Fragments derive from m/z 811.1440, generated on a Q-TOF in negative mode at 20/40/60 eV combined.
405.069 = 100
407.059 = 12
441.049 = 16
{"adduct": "[2M-H]-", "neutral_mass": "406.0769", "formula": "C17H18N4O4S2"}
